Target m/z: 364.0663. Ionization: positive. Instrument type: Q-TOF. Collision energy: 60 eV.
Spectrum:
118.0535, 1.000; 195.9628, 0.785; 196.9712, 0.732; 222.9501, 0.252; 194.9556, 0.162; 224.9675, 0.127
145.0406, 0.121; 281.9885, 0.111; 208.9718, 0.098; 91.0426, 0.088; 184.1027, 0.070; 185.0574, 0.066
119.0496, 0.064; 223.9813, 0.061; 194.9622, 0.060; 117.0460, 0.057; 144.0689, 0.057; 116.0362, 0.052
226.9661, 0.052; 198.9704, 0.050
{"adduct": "[M+H]+", "formula": "C16H18BrN3O2", "smiles": "C1COCC2(CCCC2)N1C(=O)c1c[nH]c2ncc(Br)cc12"}
